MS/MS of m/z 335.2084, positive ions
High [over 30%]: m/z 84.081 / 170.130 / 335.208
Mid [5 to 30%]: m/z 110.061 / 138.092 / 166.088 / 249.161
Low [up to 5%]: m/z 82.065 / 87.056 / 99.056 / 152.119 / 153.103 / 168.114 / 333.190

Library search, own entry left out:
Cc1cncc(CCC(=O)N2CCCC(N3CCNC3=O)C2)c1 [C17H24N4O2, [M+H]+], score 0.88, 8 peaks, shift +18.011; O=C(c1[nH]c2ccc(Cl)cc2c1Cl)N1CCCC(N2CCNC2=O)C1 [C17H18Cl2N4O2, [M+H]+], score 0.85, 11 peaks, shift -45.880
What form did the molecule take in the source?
[M+H]+
Possible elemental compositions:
C17H26N4O3 (+1.9 ppm), C15H28F2N4S (+2.5 ppm), C15H31N2O4P (-3.1 ppm), C17H34O2S2 (+3.3 ppm), C13H22N10O (+9.9 ppm); 21 CHNOPSFCl formulas within 10 ppm
Write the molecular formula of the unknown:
C17H26N4O3
Diagnostic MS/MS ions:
84.081 = tetrahydropyridinium (piperidine type)
Can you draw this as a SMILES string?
CCc1noc(CC)c1CC(=O)N1CCCC(N2CCNC2=O)C1
Known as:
1-{1-[2-(3,5-diethyl-1,2-oxazol-4-yl)acetyl]piperidin-3-yl}imidazolidin-2-one
MS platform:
Bruker timsTOF Pro 2
Which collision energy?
stepped 20/40/60 eV
Collision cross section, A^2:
175.9
